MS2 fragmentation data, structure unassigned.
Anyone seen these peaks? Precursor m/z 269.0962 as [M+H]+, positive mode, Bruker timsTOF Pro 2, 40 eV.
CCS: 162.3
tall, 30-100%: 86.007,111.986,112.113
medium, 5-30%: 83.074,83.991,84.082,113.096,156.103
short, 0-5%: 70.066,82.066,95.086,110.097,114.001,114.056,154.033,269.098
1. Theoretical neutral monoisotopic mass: 268.0882
2. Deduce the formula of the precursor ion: C12H17N2O3S+
3. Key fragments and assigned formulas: 112.113 C7H14N+; 111.986 C4H2NOS+; 86.007 C3H4NS+
4. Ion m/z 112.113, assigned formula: C7H14N+
5. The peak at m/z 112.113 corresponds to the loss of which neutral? C5H3NO3S
6. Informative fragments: 70.066 = pyrrolinium (proline/pyrrolidine immonium)
7. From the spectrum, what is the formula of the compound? C12H16N2O3S
8. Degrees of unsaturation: 6
9. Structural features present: carboxylic acid, amide, pyrrolidine, thiazole
10. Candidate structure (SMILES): CCCC1(C(=O)O)CCCN1C(=O)c1cncs1
